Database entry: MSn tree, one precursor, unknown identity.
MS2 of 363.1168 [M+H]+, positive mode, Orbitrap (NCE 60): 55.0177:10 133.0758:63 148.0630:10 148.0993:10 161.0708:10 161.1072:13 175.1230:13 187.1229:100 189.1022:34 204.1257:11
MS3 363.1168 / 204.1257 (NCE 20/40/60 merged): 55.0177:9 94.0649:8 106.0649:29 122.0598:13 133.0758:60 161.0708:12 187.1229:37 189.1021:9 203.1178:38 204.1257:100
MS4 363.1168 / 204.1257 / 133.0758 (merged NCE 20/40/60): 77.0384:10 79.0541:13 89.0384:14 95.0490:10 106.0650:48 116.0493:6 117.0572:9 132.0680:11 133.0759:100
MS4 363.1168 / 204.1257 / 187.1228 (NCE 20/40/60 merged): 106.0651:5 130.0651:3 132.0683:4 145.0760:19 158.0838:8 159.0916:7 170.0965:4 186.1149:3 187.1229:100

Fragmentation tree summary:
C18H20FN2O3S+, minus C6H4FO2S gives C12H16N2O+, minus C4H7O gives C8H9N2+
C18H20FN2O3S+, minus C6H4FO2S gives C12H16N2O+, minus HO gives C12H15N2+
{"formula": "C18H19FN2O3S", "smiles": "Cc1ccc(NS(=O)(=O)c2ccc(F)cc2)cc1N1CCCCC1=O"}
